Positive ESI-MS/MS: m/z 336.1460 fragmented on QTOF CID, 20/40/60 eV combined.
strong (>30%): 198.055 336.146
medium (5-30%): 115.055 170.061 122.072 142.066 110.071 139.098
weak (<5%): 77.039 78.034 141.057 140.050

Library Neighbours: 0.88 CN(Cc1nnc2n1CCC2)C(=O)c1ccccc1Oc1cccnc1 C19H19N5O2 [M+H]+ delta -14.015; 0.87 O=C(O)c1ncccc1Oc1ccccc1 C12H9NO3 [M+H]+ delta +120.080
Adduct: [M+H]+
Formula: C18H17N5O2
Fragments: 198.055 C12H8NO2+; 170.061 C11H8NO+; 122.072 C6H8N3+
Diagnostic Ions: 77.039 = phenyl
Groups: amide, benzene ring, pyridine
Smiles: c1(CNC(=O)c2cccnc2Oc2ccccc2)nnc2n1CCC2
